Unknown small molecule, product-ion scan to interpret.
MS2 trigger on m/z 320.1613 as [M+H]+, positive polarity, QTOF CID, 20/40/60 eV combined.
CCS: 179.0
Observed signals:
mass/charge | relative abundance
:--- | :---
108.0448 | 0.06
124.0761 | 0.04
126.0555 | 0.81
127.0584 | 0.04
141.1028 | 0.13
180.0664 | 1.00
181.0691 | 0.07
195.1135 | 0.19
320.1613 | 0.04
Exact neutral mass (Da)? 319.1532
Assign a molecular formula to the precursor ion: C16H22N3O4+
Q: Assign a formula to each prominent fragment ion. 195.1135 C10H15N2O2+, 180.0664 C9H10NO3+, 141.1028 C7H13N2O+, 126.0555 C6H8NO2+, 124.0761 C7H10NO+, 108.0448 C6H6NO+
Which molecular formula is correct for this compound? C16H21N3O4
Functional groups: amide; lactam; pyridine; piperidine
Enter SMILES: Cc1cc(O)cc(=O)n1CCC(=O)N1CCCC2C(=O)NCC21
